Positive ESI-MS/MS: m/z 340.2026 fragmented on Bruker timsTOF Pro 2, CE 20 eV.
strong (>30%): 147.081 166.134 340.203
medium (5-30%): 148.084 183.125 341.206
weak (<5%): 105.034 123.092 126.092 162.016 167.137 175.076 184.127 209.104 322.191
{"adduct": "[M+H]+", "formula": "C20H25N3O2", "fragments": "183.125 C10H17NO2+; 166.134 C9H16N3+; 147.081 C10H11O+", "rdbe": "10", "groups": "amide; benzene ring; piperidine; imidazole", "name": "4-[(1H-imidazol-2-yl)methyl]-1-(2-phenyloxolane-2-carbonyl)piperidine", "smiles": "O=C(N1CCC(Cc2ncc[nH]2)CC1)C1(c2ccccc2)CCCO1"}
